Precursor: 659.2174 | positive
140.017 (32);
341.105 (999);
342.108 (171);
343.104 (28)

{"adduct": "[2M+Na]+", "formula": "C15H18N4O2S", "name": "1-[2-(5-cyclopropyl-1,2,4-oxadiazol-3-yl)pyrrolidin-1-yl]-3-(1,3-thiazol-4-yl)propan-1-one", "smiles": "C1CC1c1nc(C2CCCN2C(=O)CCc2cscn2)no1", "instrument": "Bruker timsTOF Pro 2", "collision_energy": "40 eV", "ccs": "239.6"}
